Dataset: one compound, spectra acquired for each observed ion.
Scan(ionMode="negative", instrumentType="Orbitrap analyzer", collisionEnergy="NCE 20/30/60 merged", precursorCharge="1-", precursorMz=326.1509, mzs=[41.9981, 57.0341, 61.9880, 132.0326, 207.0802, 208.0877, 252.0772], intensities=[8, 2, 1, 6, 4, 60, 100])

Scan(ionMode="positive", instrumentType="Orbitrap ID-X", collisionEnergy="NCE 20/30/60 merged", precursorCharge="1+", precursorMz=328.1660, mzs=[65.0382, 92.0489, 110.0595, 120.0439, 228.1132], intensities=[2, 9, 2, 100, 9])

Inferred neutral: 327.1582 from 326.1509 as [M-H]-; 327.1587 from 328.1660 as [M+H]+
formula: C18H21N3O3
fragments: from the [M+H]+ precursor, 228.1132 C13H14N3O+; 120.0439 C7H6NO+; 92.0489 C6H6N+
smiles: CC(C)(C)OC(=O)Nc1ccccc1NC(=O)c1ccc(N)cc1
